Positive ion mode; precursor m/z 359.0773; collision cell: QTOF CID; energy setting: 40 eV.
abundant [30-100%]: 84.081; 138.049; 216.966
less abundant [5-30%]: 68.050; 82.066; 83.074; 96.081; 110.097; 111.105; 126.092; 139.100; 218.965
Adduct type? [M+H]+
Identify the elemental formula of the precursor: C15H21BrFN2O2+
Formula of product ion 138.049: C8H7FO+
Deduce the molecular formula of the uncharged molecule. C15H20BrFN2O2
Groups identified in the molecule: amide, secondary amine, benzene ring, piperidine, aryl fluoride, aryl bromide
SMILES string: CNC1CCCN(C(=O)C(C)Oc2ccc(F)cc2Br)C1
